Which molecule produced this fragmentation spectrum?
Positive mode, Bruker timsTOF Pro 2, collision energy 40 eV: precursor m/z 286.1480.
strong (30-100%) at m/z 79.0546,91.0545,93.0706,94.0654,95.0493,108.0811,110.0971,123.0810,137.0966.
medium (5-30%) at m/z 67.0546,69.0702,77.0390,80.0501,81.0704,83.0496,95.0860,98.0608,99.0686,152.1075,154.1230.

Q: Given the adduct [M+H]+, what is the neutral mass? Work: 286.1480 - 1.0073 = 285.1407 Da.
Taking C14H23NO3S from the 18 candidates at 10 ppm (+3.0 ppm error, RDBE 4).
The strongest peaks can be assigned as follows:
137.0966 C9H13O+, loss of C5H11NO2S
123.0810 C8H11O+, loss of C6H13NO2S
110.0971 C7H12N+, loss of C7H12O3S
108.0811 C7H10N+, loss of C7H14O3S
95.0493 C6H7O+, loss of C8H17NO2S
94.0654 C6H8N+, loss of C8H16O3S
93.0706 C7H9+, loss of C7H15NO3S
91.0545 C7H7+, loss of C7H17NO3S
79.0546 C6H7+, loss of C8H17NO3S
Pieces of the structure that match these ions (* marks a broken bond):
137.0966 *CC1(C(*)C2CC2)CCCO1
123.0810 *C(C1CC1)C1(*)CCCO1
Compound: O=S(=O)(CC1CCC1)N1CC2(CCCO2)C1C1CC1; Formula: C14H23NO3S
